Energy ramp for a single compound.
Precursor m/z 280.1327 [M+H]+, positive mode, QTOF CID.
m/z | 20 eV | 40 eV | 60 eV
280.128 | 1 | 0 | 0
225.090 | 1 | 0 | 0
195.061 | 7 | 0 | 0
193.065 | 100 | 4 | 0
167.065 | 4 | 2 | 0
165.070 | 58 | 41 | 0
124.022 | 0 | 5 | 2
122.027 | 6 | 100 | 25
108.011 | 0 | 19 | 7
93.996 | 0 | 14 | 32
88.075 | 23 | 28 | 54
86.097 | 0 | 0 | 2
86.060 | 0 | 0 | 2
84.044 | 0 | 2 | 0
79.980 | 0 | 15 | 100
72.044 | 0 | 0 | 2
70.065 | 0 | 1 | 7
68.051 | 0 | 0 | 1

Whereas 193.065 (C6H13N2O3S+) is the most intense fragment under gentle conditions, 79.980 (H2NO2S+) prevails under harsh ones.
Which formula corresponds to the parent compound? C10H21N3O4S
Structural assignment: C(C)NC(=O)CN(CC)S(=O)(=O)N1CCOCC1
